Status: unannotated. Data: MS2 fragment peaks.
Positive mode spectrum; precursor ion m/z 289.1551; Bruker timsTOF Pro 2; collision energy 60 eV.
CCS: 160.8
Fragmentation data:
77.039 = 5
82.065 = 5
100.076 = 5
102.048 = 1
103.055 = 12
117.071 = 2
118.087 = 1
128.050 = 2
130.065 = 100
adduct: [M+H]+
fragments: 130.065 C9H8N+, 100.076 C5H10NO+, 77.039 C6H5+
diagnostic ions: 77.039 = phenyl
formula: C16H20N2O3
groups: amide; alcohol; benzene ring; indole; pyrrolidine
smiles: O=C(CCc1ccc2[nH]ccc2c1)N1CC(O)CC1CO
